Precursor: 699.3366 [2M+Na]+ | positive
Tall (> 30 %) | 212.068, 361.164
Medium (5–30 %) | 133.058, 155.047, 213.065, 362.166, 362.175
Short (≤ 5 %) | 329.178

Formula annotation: C19H22N4O2
Identify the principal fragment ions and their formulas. 361.164 C19H22N4NaO2+, 155.047 C9H8NaO+
Q: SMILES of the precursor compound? Cc1ccc(C(C)C)cc1OCC(=O)NCc1nnc2ccccn12
What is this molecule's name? 2-[2-methyl-5-(propan-2-yl)phenoxy]-N-({[1,2,4]triazolo[4,3-a]pyridin-3-yl}methyl)acetamide
Which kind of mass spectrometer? Bruker timsTOF Pro 2
Which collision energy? 60 eV
Collision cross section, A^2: 258.1
